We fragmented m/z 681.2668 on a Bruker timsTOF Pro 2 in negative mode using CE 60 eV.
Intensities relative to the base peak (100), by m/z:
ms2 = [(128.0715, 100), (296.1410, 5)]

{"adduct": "[2M-H]-", "formula": "C18H19N3O4", "fragments": "296.1410 C17H18N3O2-; 128.0715 C6H10NO2-", "groups": "carboxylic acid; urea; benzene ring; pyridine; piperidine", "smiles": "O=C(O)C1CCN(C(=O)Nc2ccnc(Oc3ccccc3)c2)CC1", "name": "1-[(2-phenoxypyridin-4-yl)carbamoyl]piperidine-4-carboxylic acid"}
